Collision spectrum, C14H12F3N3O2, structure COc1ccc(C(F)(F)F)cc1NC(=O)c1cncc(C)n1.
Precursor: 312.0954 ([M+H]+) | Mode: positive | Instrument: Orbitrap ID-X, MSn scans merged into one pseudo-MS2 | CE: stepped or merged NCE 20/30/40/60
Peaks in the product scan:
strong (>30%): 66.0336 111.0550 294.0850 [C14H11F3N3O+]
medium (5-30%): 71.0486 93.0445 [C5H5N2+] 125.0707 138.9942 139.0498 198.0359 [C9H6F2NO2+] 292.0897 [C14H12F2N3O2+] 312.0942 [C14H13F3N3O2+]
weak (<5%): 75.0228 [C6H3+] 110.0597 139.0057 267.0738
